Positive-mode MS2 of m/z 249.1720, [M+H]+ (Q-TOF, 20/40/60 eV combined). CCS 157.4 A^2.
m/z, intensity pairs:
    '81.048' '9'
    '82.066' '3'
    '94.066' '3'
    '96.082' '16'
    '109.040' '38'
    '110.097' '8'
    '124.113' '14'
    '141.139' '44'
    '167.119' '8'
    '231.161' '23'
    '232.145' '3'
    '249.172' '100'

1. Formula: C13H20N4O
2. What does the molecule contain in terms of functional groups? amide; tertiary amine; piperidine; pyrrolidine; imidazole
3. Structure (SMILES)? c1[nH]c(C)nc1C(=O)N1CCC2CCN(C)CC21
4. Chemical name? rac-4-[(3aR,7aS)-6-methyl-octahydro-1H-pyrrolo[2,3-c]pyridine-1-carbonyl]-2-methyl-1H-imidazole
